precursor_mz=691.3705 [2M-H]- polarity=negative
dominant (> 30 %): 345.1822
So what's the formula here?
C19H26N2O4
Exercise: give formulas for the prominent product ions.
345.1822 C19H25N2O4-
Double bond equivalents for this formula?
8
Instrument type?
Bruker timsTOF Pro 2
CE:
20 eV
CCS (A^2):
261.9
